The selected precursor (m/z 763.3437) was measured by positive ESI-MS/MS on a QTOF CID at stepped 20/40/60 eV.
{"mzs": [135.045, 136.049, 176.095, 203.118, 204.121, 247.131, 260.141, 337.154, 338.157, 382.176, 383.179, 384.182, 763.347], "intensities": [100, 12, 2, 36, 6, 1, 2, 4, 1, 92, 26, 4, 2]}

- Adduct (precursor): [2M+H]+
- Formula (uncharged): C21H23N3O4
- Identify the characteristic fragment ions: 135.045 = methylenedioxybenzyl or methoxybenzoyl
- Structure, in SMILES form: CC(Nc1ccc(N2CCCC2=O)cc1)C(=O)NCc1ccc2c(c1)OCO2
